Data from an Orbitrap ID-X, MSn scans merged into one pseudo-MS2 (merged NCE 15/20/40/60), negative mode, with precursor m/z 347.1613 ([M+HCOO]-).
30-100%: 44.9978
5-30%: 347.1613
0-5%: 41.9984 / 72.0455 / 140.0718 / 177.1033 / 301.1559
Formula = C17H22N2O3
Smiles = O=C(NCCCc1ccccc1)NCCC(O)c1ccoc1
